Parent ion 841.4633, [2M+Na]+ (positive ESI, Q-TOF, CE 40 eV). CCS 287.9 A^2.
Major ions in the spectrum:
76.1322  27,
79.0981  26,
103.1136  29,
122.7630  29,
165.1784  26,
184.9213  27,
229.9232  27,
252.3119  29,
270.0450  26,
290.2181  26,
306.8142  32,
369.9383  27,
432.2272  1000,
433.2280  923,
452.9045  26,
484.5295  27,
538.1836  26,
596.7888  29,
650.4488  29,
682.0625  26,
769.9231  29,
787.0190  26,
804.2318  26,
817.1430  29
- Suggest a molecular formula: C24H31N3O3
- Compound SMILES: C1CCC(C(C)NC(=O)c2ccc(OC)c(-c3ccccn3)c2)(N2CCOCC2)C1
